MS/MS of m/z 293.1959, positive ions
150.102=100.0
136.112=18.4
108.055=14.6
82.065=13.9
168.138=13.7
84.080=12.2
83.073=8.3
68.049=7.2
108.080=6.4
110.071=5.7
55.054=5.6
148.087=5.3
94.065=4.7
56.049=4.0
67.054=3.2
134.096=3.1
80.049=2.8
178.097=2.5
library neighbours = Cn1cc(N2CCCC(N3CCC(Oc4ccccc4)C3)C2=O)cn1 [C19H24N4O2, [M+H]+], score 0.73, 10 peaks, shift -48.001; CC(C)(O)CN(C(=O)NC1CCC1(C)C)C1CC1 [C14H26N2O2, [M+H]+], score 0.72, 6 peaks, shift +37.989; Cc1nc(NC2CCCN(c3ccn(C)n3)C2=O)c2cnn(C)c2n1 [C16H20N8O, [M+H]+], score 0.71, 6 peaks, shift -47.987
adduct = [M+H]+
candidate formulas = C14H28O6 (+0.1 ppm), C10H25ClN8 (-1.5 ppm), C13H23F3N4 (+3.9 ppm), C15H24N4O2 (-4.5 ppm), C15H29FO2S (+4.8 ppm); 8 CHNOPSFCl formulas within 5 ppm
formula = C15H24N4O2
fragments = 168.138 C10H18NO+; 150.102 C8H12N3+; 136.112 C9H14N+; 108.055 C5H6N3+; 84.080 C5H10N+; 83.073 C5H9N+; 82.065 C5H8N+; 68.049 C4H6N+
smiles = COC1CCCN(C2CCCN(c3cnn(C)c3)C2=O)C1
instrument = Orbitrap ID-X
collision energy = 60% (normalized)
